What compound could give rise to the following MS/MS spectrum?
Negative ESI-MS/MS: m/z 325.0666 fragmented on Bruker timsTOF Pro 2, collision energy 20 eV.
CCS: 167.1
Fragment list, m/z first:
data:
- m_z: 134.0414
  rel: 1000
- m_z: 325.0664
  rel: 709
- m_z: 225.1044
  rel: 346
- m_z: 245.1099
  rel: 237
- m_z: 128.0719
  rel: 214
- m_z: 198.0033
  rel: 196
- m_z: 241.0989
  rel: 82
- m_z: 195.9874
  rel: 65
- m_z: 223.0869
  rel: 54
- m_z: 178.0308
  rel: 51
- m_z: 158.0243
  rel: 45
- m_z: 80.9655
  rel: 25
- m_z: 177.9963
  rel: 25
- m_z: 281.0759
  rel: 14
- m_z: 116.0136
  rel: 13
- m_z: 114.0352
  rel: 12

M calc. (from [M-H]-): 325.0666 + 1.0073 = 326.0739 Da
Accurate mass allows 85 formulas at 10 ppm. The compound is C14H15FN2O4S (+0.7 ppm, 8 rings plus double bonds).
Working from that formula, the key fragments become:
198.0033 C8H5FNO2S-, loss of C6H9NO2
195.9874 C8H3FNO2S-, loss of C6H11NO2
134.0414 C8H5FN-, loss of C6H9NO4S
128.0719 C6H10NO2-, loss of C8H4FNO2S
Structural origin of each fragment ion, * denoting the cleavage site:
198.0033 *S(=O)(=O)Cc1cc(C#N)ccc1F
195.9874 *S(=O)(=O)Cc1cc(C#N)ccc1F
134.0414 *Cc1cc(C#N)ccc1F
128.0719 *N1C(C)CCC1C(=O)O
The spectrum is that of rac-(2R,5R)-1-[(5-cyano-2-fluorophenyl)methanesulfonyl]-5-methylpyrrolidine-2-carboxylic acid, C14H15FN2O4S, SMILES CC1CCC(C(=O)O)N1S(=O)(=O)Cc1cc(C#N)ccc1F.
